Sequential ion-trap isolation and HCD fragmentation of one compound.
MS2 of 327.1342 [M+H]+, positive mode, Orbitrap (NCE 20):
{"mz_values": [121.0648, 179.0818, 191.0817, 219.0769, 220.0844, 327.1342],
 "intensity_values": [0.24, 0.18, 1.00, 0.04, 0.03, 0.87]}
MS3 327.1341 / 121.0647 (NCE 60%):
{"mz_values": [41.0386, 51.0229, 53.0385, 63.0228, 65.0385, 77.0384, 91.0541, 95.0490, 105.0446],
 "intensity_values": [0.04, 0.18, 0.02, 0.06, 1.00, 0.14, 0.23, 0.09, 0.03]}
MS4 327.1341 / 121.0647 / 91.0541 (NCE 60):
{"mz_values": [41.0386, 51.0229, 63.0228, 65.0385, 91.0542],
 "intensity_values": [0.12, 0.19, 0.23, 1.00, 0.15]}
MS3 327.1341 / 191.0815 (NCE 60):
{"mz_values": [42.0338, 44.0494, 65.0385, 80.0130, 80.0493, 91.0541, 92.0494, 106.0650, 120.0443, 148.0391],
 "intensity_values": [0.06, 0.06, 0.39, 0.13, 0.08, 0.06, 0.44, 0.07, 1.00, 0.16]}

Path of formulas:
C18H19N2O4+, minus C10H10N2O3 gives C8H9O+, minus CH2O gives C7H7+
C18H19N2O4+, minus C8H8O2 gives C10H11N2O2+
formula: C18H18N2O4
smiles: Cc1cccc(OCC(=O)Nc2ccc3c(c2)C(=O)NCCO3)c1
